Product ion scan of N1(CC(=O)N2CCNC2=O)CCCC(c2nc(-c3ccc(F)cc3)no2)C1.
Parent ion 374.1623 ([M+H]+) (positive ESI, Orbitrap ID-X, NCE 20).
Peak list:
124.076	34	C7H10NO+
127.050	11	C5H7N2O2+
152.070	98	C8H10NO2+
210.123	10	C10H16N3O2+
238.119	18
260.119	23	C14H15FN3O+
374.162	100	C18H21FN5O3+
